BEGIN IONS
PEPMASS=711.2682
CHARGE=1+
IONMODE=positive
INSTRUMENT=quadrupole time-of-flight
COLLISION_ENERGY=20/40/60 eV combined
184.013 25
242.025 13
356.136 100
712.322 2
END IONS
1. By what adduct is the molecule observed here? [2M+H]+
2. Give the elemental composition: C16H22ClN3O4
3. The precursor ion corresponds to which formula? C32H45Cl2N6O8+
4. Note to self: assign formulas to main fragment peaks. 356.136 C16H23ClN3O4+
5. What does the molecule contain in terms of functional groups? amide, methoxy, primary amine, benzene ring, piperidine, aryl chloride
6. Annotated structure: COc1cc(C(=O)N2CCCCC2CN)cc(Cl)c1OCC(N)=O
